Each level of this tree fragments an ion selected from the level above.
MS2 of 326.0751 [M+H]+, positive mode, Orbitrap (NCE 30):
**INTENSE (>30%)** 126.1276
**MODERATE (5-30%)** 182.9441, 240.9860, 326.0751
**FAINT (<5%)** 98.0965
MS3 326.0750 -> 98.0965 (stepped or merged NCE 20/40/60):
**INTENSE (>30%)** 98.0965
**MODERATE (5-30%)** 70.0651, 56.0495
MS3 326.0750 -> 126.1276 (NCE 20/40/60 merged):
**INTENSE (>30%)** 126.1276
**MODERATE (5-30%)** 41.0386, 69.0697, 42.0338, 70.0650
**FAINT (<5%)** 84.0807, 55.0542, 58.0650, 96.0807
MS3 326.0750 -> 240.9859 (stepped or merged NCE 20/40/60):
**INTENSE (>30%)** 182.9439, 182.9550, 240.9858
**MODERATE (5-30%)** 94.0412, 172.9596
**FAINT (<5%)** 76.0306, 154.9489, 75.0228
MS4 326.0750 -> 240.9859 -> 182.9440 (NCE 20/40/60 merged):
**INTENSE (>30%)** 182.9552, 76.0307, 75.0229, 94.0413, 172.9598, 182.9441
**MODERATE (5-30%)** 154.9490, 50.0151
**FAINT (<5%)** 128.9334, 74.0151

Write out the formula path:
C15H21BrNO2+ -(C9H9BrO2)-> C6H12N+
C15H21BrNO2+ -(C7H5BrO2)-> C8H16N+
C15H21BrNO2+ -(C5H11N)-> C10H10BrO2+ -(C3H6O)-> C7H4BrO+
- Formula: C15H20BrNO2
- Structure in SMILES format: CC(CN1CCCCC1)OC(=O)c1ccccc1Br
- Record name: 1-(piperidin-1-yl)propan-2-yl 2-bromobenzoate
